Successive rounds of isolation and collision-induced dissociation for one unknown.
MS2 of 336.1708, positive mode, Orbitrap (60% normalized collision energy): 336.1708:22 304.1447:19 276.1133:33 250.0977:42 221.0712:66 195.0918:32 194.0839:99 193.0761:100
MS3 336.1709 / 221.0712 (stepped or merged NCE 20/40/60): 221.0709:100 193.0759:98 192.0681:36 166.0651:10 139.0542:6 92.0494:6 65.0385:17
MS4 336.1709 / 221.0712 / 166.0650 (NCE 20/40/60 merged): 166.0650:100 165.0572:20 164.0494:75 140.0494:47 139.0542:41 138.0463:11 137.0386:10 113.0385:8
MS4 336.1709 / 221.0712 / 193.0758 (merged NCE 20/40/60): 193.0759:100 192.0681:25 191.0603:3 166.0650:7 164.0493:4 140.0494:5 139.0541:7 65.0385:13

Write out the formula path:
C20H22N3O2+, minus C6H13NO gives C14H9N2O+, minus C2HNO gives C12H8N+
C20H22N3O2+, minus C6H13NO gives C14H9N2O+, minus CO gives C13H9N2+
adduct: [M+H]+
formula: C20H21N3O2
smiles: c1(-n2cnc3ccccc32)ccc(C(=O)N2CCCC(OC)C2)cc1
